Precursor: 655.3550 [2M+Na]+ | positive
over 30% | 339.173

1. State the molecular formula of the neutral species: C15H28N2O3S
2. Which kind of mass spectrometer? Bruker timsTOF Pro 2
3. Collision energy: 20/40/60 eV combined
4. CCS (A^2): 261.9
